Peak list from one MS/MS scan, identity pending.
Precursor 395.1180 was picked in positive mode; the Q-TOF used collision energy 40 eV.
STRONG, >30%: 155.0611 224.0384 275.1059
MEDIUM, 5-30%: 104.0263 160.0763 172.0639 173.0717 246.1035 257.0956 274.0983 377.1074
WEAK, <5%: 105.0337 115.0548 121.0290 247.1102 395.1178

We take [M+H]+, so the intact neutral weighs 395.1180 - 1.0073 = 394.1107 Da.
formula_candidates=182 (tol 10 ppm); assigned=C20H18N4O3S; error=+1.9 ppm; rdbe=14
Breaking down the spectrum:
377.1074 C20H17N4O2S+, loss of water (H2O)
274.0983 C17H12N3O+, loss of C3H7NO2S
246.1035 C16H12N3+, loss of C4H7NO3S
224.0384 C10H10NO3S+, loss of C10H9N3
155.0611 C10H7N2+, loss of C10H12N2O3S
Explained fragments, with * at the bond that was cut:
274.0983 *c1ccc(C(=O)Nc2ccc(-c3ccccn3)cn2)cc1
224.0384 *C(=O)c1ccc(S(=O)(=O)NC2CC2)cc1
155.0611 *c1ccc(-c2ccccn2)cn1
On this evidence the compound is N-{[2,3'-bipyridin]-6'-yl}-4-(cyclopropylsulfamoyl)benzamide (C20H18N4O3S), SMILES O=C(Nc1ccc(-c2ccccn2)cn1)c1ccc(S(=O)(=O)NC2CC2)cc1.
